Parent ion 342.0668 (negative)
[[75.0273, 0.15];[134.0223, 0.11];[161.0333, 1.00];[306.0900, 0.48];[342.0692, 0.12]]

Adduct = [M+Cl]-
Neutral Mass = 307.0966
Candidate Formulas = C14H20ClF2NS (+0.3 ppm), C12H16F3N3OS (+2.5 ppm), C10H21F3NO2PS (-2.8 ppm), C17H13F4N (-3.3 ppm), C12H19F2N3S2 (-4.7 ppm); 24 CHNOPSFCl formulas within 5 ppm
Formula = C12H16F3N3OS
Smiles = CC(C)SCCNC(=O)Nc1cc(C(F)(F)F)ccn1
Instrument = Orbitrap ID-X, MSn scans merged into one pseudo-MS2
Collision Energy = stepped or merged NCE 15/20/40/60
